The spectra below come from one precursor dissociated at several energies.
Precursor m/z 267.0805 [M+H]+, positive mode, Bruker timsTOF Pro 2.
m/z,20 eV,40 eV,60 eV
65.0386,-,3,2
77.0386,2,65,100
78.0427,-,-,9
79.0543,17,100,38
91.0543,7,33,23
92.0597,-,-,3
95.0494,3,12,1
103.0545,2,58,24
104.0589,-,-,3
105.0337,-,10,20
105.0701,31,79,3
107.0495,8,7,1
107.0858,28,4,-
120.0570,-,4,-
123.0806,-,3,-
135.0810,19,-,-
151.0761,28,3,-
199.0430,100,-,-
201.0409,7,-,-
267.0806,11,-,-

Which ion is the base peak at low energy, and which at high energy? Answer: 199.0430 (C9H11O3S+) and 77.0386 (C6H5+), respectively.
{"fragments": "199.0430 C9H11O3S+; 135.0810 C9H11O+; 107.0858 C8H11+; 105.0701 C8H9+; 105.0337 C7H5O+; 103.0545 C8H7+; 91.0543 C7H7+; 79.0543 C6H7+", "formula": "C12H14N2O3S", "smiles": "CCc1ccc(OC)c(S(=O)(=O)n2ccnc2)c1"}
